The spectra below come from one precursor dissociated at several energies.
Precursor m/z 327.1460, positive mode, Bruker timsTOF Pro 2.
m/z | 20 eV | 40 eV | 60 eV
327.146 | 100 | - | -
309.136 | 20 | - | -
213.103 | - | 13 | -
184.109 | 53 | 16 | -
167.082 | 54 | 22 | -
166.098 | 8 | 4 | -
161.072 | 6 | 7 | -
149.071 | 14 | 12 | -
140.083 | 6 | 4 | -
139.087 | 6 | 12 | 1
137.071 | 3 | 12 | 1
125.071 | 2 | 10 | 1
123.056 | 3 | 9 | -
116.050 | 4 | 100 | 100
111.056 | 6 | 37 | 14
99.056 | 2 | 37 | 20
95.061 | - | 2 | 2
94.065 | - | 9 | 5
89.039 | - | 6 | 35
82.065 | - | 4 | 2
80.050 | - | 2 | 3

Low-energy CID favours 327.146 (C17H19N4O3+), whereas high-energy CID favours 116.050 (C8H6N+).
Adduct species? [M+H]+
Deduce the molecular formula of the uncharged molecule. C17H18N4O3
Proposed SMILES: Cn1cc(OC2COCC2NC(=O)Cc2ccc(C#N)cc2)cn1
